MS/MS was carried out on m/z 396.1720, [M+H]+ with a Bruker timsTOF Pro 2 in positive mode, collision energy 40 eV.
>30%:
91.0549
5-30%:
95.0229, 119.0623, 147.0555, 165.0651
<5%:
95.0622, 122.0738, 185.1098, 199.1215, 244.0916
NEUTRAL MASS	395.1645
FORMULA	C22H22FN3O3
RDBE	13
SMILES	COc1ccc(NC(=O)C2CCOC2c2ccnn2Cc2ccccc2)cc1F
